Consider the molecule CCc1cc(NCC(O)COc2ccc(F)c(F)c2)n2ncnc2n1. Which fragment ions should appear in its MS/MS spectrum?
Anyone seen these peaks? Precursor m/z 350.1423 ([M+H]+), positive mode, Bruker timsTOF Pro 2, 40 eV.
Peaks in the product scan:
intense (30-100%): [148.075	164.095	176.095	177.102	204.125]
moderate (5-30%): [122.072	123.071	137.086	141.052	150.091	165.078	175.099	202.109	220.120	350.143]
faint (0-5%): [169.047]
